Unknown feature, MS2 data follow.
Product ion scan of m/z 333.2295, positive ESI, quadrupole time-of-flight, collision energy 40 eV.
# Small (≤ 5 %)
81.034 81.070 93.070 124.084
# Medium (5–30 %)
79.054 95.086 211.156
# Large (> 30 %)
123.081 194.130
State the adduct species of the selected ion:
[M+H]+
Formula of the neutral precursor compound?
C18H28N4O2
Assigned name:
2-cyclohexylidene-N-[(1R,2R)-2-[(4-methyl-5-oxo-4,5-dihydro-1H-1,2,4-triazol-3-yl)methyl]cyclohexyl]acetamide
Resolved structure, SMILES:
Cn1c(CC2CCCCC2NC(=O)C=C2CCCCC2)n[nH]c1=O
